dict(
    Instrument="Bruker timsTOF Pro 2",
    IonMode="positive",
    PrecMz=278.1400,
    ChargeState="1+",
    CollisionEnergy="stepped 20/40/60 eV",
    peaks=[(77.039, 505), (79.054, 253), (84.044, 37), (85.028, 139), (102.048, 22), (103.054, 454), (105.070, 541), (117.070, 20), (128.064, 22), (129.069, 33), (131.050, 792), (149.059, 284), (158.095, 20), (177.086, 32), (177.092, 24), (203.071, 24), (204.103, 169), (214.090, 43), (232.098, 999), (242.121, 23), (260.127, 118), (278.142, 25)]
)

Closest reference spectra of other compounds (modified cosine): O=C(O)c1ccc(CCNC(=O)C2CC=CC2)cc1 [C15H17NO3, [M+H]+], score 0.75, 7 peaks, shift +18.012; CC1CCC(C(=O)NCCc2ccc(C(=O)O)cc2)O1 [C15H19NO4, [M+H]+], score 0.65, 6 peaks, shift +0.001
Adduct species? [M+H]+
Candidate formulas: C16H15N5 (-0.1 ppm), C8H19N7O2S (+2.3 ppm), C13H16FN5O (-4.2 ppm), C15H19NO4 (+4.7 ppm), C10H19F4NO3 (+9.4 ppm); 15 CHNOPSFCl formulas within 10 ppm
From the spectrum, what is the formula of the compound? C15H19NO4
Assign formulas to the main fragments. 232.098 C13H14NO3+; 131.050 C9H7O+; 105.070 C8H9+; 103.054 C8H7+; 77.039 C6H5+
So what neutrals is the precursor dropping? C2H6O (ethanol) to 232.098
Identify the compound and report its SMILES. CCOC1CC1C(=O)NCCc1ccc(C(=O)O)cc1
